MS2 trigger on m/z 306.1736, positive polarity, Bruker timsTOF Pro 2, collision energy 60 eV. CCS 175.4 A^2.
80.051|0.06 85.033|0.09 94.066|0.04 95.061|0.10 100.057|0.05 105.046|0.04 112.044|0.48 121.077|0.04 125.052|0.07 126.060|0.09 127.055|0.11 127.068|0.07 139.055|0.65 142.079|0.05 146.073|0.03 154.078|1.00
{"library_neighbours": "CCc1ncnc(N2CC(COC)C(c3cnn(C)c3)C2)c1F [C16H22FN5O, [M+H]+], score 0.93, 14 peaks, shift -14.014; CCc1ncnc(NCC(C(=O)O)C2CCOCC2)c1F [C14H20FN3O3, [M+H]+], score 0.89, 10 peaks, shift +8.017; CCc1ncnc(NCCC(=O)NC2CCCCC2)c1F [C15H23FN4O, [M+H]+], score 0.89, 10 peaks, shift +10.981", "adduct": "[M+H]+", "neutral_mass": "305.1652", "formula": "C15H20FN5O", "smiles": "CCc1ncnc(N2CC(CO)C(c3cnn(C)c3)C2)c1F"}
